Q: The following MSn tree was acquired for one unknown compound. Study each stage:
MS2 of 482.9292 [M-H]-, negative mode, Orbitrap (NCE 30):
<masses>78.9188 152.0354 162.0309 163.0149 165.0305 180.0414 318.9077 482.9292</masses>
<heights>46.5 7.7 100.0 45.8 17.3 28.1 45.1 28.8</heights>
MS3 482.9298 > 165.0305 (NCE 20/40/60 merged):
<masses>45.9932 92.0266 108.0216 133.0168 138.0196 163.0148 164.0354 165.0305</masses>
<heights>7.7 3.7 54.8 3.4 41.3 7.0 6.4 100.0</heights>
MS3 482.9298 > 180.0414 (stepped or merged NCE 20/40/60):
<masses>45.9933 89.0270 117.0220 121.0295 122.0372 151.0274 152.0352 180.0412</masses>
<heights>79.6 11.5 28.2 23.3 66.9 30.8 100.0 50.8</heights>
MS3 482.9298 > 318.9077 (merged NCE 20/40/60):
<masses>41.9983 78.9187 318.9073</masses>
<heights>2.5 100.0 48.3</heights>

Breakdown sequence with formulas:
C16H13Br2N4O4- -(C9H8Br2N2O)-> C7H5N2O3-
C16H13Br2N4O4- -(C9H7Br2NO)-> C7H6N3O3-
C16H13Br2N4O4- -(C7H4N2O3)-> C9H9Br2N2O-
Elemental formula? C16H14Br2N4O4. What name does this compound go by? L67. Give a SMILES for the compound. Cc1c(Br)cc(NCC(=O)NN=Cc2cc([N+](=O)[O-])ccc2O)cc1Br.
